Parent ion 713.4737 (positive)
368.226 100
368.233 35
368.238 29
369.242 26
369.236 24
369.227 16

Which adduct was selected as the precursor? [2M+Na]+
Predicted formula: C20H31N3O2
Which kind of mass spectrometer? Bruker timsTOF Pro 2
CE: 60 eV
CCS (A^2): 279.6
